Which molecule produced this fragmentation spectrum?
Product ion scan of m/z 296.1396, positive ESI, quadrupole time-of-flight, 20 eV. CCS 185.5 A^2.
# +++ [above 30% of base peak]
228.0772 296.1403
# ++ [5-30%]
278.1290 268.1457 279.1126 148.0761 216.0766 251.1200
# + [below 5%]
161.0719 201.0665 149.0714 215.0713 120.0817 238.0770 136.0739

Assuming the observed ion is [M+H]+, M is 296.1396 - 1.0073 = 295.1323 Da.
Formula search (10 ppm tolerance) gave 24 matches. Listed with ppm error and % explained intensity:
C8H19FN7O2P +0.5 ppm, 98%
C17H17N3O2 +0.8 ppm, 99%
C9H21N5O4S +3.0 ppm, 91%
C15H22NO3P -4.8 ppm, 97%
C10H14FN9O +6.1 ppm, 96%
Tie-break: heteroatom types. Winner C17H17N3O2 (+0.8 ppm, RDBE 11); runner-up C8H19FN7O2P needs more element kinds.
Fragment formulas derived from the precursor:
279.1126 C17H15N2O2+, loss of ammonia (H3N)
278.1290 C17H16N3O+, loss of water (H2O)
268.1457 C16H18N3O+, loss of carbon monoxide (CO)
251.1200 C16H15N2O+, loss of formamide (or NH3 + CO) (CH3NO)
228.0772 C12H10N3O2+, loss of C5H8
216.0766 C11H10N3O2+, loss of C6H8
148.0761 C9H10NO+, loss of C8H8N2O
Portions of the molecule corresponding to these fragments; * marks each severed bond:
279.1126 *C(=O)Cc1cc(NC(=O)C2(C#N)CC23CCCC3)ccc1*
268.1457 *Cc1cc(NC(=O)C2(C#N)CC23CCCC3)ccc1N*
251.1200 *Cc1cc(NC(=O)C2(C#N)CC23CCCC3)ccc1*
228.0772 *CC(*)(C#N)C(=O)Nc1ccc2c(c1)CC(=O)N2
Everything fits N#CC1(C(=O)Nc2ccc3c(c2)CC(=O)N3)CC12CCCC2, a C17H17N3O2 molecule.
A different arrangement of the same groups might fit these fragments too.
